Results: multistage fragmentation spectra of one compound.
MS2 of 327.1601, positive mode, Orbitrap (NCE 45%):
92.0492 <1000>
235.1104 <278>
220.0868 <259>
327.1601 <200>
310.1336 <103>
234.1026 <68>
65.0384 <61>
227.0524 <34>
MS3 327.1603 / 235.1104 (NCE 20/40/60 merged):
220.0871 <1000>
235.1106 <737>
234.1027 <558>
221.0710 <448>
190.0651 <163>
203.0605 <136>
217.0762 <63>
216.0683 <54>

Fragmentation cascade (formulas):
C21H19N4+, minus C6H6N gives C15H13N3+
ADDUCT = [M+H]+
FORMULA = C21H18N4
SMILES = Cc1ccc2nc(NCc3cccnc3)nc(-c3ccccc3)c2c1
